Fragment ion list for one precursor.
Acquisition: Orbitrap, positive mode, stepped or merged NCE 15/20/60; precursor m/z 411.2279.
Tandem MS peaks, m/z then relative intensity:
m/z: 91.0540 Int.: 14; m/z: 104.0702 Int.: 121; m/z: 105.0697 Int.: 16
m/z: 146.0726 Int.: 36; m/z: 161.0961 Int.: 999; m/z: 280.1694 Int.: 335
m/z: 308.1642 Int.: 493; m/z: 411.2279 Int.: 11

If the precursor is [M+H]+, then M = 411.2279 - 1.0073 = 410.2206 Da.
Within 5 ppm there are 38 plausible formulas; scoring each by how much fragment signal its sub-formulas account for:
C24H30N2O4 +0.2 ppm, 100%
C18H31N6O3P +2.7 ppm, 100%
C17H27FN8O3 +3.9 ppm, 100%
Result: C24H30N2O4 (+0.2 ppm, RDBE 11). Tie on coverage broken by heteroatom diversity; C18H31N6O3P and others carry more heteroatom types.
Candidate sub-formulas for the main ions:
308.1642 C20H22NO2+, loss of C4H9NO2
280.1694 C19H22NO+, loss of C5H9NO3
161.0961 C11H13O+, loss of C13H18N2O3
146.0726 C10H10O+, loss of C14H21N2O3
104.0702 C4H10NO2+, loss of C20H21NO2
Fragmentation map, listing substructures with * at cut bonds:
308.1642 *C(=O)C(Cc1ccccc1)NC(=O)c1ccc(C(C)(C)C)cc1
280.1694 *C(Cc1ccccc1)NC(=O)c1ccc(C(C)(C)C)cc1
161.0961 *C(=O)c1ccc(C(C)(C)C)cc1
104.0702 *NCCC(=O)OC
Everything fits COC(=O)CCNC(=O)C(Cc1ccccc1)NC(=O)c1ccc(C(C)(C)C)cc1, a C24H30N2O4 molecule.
